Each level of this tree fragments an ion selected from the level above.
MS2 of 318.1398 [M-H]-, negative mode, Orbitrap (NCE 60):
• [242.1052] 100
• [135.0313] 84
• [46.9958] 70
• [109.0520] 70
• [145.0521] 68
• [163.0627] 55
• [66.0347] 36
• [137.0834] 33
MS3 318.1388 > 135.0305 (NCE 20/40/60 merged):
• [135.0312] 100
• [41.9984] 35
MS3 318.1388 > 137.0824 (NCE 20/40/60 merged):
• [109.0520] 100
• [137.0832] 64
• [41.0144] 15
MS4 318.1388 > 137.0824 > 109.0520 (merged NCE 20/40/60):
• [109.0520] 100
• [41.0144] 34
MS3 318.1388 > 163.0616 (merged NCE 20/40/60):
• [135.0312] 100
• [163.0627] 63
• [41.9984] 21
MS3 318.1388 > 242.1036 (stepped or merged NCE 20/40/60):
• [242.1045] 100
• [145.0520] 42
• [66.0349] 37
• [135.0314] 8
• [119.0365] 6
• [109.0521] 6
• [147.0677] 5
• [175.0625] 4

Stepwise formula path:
C15H20N5OS- -(C10H17NS)-> C5H3N4O-
C15H20N5OS- -(C9H11NOS)-> C6H9N4- -(C2H4)-> C4H5N4-
C15H20N5OS- -(C8H13NS)-> C7H7N4O-
C15H20N5OS- -(C3H8S)-> C12H12N5O-
1. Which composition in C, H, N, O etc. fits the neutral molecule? C15H21N5OS
2. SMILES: CSCCC(C(=O)Nc1n[nH]c(C2CCC2)n1)n1cccc1
